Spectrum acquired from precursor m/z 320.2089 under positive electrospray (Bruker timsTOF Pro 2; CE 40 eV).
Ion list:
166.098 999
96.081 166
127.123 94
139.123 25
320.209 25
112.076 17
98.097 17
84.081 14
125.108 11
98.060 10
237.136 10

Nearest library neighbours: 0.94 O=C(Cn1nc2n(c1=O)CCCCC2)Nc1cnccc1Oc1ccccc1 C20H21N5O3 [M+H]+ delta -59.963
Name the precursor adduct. [M+H]+
Formula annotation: C16H25N5O2
Main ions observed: 166.098 C8H12N3O+; 127.123 C7H15N2+; 96.081 C6H10N+
Proposed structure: O=C(Cn1nc2n(c1=O)CCCCC2)N1CCN(C2CC2)CC1
